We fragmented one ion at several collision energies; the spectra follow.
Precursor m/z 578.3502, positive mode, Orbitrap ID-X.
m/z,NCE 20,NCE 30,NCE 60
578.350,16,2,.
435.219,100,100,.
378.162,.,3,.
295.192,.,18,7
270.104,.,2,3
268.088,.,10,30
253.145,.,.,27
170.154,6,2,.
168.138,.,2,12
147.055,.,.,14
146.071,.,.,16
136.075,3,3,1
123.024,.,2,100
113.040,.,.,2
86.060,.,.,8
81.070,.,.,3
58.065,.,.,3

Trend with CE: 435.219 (C25H28FN4O2+) dominant early, 123.024 (C7H4FO+) dominant late.
- Adduct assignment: [M+H]+
- Deduce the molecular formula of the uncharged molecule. C33H44FN5O3
- Assigned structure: CC(C)NC(=O)C1CCC(n2c(NC(=O)c3ccc(F)cc3)nc3ccc(CN4CCC(C(C)(C)O)CC4)cc32)CC1
- So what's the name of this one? Belizatinib
